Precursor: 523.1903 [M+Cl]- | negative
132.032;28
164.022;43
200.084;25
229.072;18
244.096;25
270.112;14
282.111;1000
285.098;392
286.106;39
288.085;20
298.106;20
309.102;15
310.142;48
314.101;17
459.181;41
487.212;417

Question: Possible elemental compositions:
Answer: C23H32N6O4S (+0.7 ppm), C18H36N2O13 (-1.7 ppm), C20H36ClF3N4O2S (+1.9 ppm); 121 CHNOPSFCl formulas within 5 ppm
Question: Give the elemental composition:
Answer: C23H32N6O4S
Question: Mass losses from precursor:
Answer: ClH (hydrogen chloride) to 487.212
Question: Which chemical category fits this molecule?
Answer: Benzenoids > Benzene and substituted derivatives > Benzenesulfonamides
Question: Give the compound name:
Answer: 2-[2-ethoxy-5-(4-ethylpiperazin-1-yl)sulfonylphenyl]-5-methyl-7-propyl-1H-imidazo[5,1-f][1,2,4]triazin-4-one
Question: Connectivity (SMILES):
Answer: C(C)Oc1ccc(S(=O)(=O)N2CCN(CC)CC2)cc1-c1nc(=O)c2c(C)nc(CCC)n2[nH]1
Question: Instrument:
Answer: Orbitrap ID-X
Question: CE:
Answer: merged NCE 15/20/60
